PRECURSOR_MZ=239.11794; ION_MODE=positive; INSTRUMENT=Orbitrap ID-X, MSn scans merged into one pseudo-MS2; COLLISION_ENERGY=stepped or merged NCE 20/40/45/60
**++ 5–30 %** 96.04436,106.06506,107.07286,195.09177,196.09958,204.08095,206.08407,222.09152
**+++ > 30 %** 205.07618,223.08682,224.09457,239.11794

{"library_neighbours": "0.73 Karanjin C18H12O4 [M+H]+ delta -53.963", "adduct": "[M+H]+", "candidate_formulas": "C15H14N2O (+0.2 ppm), C7H16ClFN6 (-1.0 ppm), C7H18N4O3S (+2.9 ppm), C12H15FN2O2 (-4.6 ppm)", "formula": "C15H14N2O"}
